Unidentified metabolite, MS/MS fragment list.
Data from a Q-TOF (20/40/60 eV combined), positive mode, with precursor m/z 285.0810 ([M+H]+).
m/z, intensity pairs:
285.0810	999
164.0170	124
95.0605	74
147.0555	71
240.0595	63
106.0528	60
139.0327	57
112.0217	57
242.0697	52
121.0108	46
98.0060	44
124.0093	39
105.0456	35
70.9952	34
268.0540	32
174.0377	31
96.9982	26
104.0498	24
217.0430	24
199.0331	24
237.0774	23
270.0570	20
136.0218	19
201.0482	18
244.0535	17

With [M+H]+ as the ion type, we get M = 285.0810 - 1.0073 = 284.0737.
Even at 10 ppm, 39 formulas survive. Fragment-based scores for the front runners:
C14H12N4OS +1.9 ppm, 90%
C11H13FN4O2S -2.1 ppm, 74%
C12H17N2O2PS -3.9 ppm, 74%
C11H16N4OS2 -10.0 ppm, 70%
Fragment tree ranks C14H12N4OS first (+1.9 ppm, RDBE 11).
Explained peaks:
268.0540 C14H10N3OS+, loss of ammonia (H3N)
240.0595 C13H10N3S+, loss of formamide (or NH3 + CO) (CH3NO)
Bond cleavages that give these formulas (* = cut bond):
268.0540 *C(=O)c1cccc(-c2nc(-c3cnn(C)c3)cs2)c1
240.0595 *c1cccc(-c2nc(-c3cnn(C)c3)cs2)c1
It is 3-[4-(1-methyl-1H-pyrazol-4-yl)-1,3-thiazol-2-yl]benzamide, C14H12N4OS; SMILES string Cn1cc(-c2csc(-c3cccc(C(N)=O)c3)n2)cn1.
